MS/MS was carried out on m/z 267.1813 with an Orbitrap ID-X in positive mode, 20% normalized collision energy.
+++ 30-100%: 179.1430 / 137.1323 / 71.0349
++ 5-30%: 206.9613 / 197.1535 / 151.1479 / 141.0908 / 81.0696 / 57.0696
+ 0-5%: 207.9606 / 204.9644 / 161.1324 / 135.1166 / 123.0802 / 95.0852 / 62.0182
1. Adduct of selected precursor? [M+H]+
2. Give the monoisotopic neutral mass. 266.1743
3. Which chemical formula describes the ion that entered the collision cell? C13H23N4O2+
4. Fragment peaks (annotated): 197.1535 C12H21O2+, 179.1430 C12H19O+, 141.0908 C8H13O2+, 137.1323 C10H17+, 71.0349 CH3N4+
5. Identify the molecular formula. C13H22N4O2
6. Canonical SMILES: CC(C)(C)C1CCC(CC(=O)O)(n2cnnn2)CC1
